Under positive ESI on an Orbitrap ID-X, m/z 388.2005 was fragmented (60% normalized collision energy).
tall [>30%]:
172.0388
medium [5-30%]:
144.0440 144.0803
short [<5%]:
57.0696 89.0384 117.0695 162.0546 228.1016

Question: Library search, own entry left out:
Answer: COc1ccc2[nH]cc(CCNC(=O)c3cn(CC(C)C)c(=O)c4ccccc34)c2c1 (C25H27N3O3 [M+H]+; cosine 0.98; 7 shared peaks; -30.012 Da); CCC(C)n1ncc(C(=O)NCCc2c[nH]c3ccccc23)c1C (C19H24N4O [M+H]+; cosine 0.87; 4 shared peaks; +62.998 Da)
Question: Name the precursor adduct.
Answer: [M+H]+
Question: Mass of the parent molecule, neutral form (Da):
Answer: 387.1947
Question: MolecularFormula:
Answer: C24H25N3O2
Question: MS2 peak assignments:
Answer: 172.0388 C10H6NO2+; 144.0803 C10H10N+; 144.0440 C9H6NO+
Question: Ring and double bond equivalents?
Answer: 14
Question: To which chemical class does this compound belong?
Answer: Isoquinolones and derivatives
Question: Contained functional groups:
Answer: amide, benzene ring, pyridine, indole
Question: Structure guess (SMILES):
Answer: CC(C)Cn1cc(C(=O)NCCc2c[nH]c3ccccc23)c2ccccc2c1=O
